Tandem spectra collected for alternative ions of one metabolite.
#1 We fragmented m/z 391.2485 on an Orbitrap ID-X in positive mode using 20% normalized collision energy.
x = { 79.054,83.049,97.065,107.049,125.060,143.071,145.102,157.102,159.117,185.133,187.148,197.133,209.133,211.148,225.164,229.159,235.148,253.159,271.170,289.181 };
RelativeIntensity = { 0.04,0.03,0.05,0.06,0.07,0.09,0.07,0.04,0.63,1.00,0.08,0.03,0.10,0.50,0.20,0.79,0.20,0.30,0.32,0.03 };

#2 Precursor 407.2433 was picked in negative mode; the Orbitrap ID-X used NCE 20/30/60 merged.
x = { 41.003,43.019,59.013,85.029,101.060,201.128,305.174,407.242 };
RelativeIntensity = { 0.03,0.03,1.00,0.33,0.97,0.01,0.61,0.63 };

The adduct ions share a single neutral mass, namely 408.2518 from 391.2485 as [M+H-H2O]+, 408.2506 from 407.2433 as [M-H]-.
{"formula": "C23H36O6", "fragments": "from the [M-H]- precursor, 305.174 C18H25O4-; 101.060 C5H9O2-; 85.029 C4H5O2-; 59.013 C2H3O2-", "class": "Medium-chain hydroxy acids and derivatives", "np_class": "Polyketides / Cyclic polyketides", "smiles": "CCC(C)C(=O)OC1CCC=C2C=CC(C)C(CCC(O)CC(O)CC(=O)O)C21", "name": "Mevinic acid"}
